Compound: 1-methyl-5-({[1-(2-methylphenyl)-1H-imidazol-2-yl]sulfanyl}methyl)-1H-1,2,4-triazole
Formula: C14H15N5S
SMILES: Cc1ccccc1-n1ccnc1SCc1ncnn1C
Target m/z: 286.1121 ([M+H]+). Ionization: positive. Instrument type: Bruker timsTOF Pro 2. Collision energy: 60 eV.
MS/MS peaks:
<peaks>
96.0562(0.12)
103.0550(0.13)
117.0580(0.19)
118.0657(0.10)
130.0658(0.38)
156.0690(0.34)
157.0766(1.00)
175.0332(0.13)
</peaks>
